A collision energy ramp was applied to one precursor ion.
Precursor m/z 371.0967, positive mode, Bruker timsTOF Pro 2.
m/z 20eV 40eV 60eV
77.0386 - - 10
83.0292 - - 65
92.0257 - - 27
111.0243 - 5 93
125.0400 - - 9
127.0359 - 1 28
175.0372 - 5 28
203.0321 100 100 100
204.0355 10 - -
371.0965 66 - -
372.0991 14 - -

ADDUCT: [M+H]+
FRAGMENTS: 203.0321 C9H6F3O2+; 175.0372 C8H6F3O+; 127.0359 C7H5F2+
FORMULA: C15H13F3N4O4
SMILES: O=C(O)C1Cn2cnnc2CN1C(=O)c1ccc(OCC(F)(F)F)cc1
NAME: 7-[4-(2,2,2-trifluoroethoxy)benzoyl]-5H,6H,7H,8H-[1,2,4]triazolo[4,3-a]pyrazine-6-carboxylic acid
